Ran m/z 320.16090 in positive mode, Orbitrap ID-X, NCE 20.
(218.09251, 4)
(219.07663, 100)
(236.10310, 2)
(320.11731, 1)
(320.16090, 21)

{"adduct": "[M+H]+", "neutral_mass": "319.1532", "formula": "C16H21N3O4", "fragments": "219.07663 C11H11N2O3+, 218.09251 C11H12N3O2+", "rdbe": "8", "smiles": "COc1ccc(C(=O)NC2(C)CCOC2)cc1N1CCNC1=O"}
